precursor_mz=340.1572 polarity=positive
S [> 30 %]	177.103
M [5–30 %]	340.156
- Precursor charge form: [M+H]+
- What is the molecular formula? C18H18FN5O
- Write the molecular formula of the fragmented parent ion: C18H19FN5O+
- Structural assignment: Fc1cccc2c(NCc3cccnc3N3CCOCC3)ncnc12
- Which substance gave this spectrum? 8-fluoro-N-{[2-(morpholin-4-yl)pyridin-3-yl]methyl}quinazolin-4-amine
- Instrument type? Bruker timsTOF Pro 2
- Collision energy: 20 eV
- Collision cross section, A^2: 176.2
